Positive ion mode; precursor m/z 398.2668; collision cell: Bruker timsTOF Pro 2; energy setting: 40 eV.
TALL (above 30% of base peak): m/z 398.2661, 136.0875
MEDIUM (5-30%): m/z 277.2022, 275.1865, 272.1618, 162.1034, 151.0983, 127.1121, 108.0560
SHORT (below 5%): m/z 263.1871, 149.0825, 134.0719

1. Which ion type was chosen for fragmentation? [M+H]+
2. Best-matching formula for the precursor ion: C21H32N7O+
3. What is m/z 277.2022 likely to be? C15H25N4O+
4. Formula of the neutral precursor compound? C21H31N7O
5. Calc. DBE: 10
6. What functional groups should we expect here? aniline nitrogen, pyrimidine
7. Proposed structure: CC(C)C1OCCCC1Nc1cc(N2CCCN(c3cccnn3)CC2)ncn1
